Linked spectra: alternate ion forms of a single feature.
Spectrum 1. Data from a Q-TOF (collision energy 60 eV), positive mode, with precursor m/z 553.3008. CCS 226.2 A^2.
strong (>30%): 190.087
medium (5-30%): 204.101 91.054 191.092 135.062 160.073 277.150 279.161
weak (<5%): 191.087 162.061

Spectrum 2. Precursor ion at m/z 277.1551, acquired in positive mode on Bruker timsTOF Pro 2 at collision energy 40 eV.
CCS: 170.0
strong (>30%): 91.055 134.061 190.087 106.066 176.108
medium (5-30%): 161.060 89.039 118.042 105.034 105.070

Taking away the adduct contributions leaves 276.1468 from 553.3008 as [2M+H]+; 276.1478 from 277.1551 as [M+H]+.
formula	C15H20N2O3
fragments	from the [2M+H]+ precursor, 204.101 C12H14NO2+, 190.087 C11H12NO2+, 91.054 C7H7+
smiles	C(=O)(c1ccc(CNC(=O)CC)cc1)N1CCOCC1
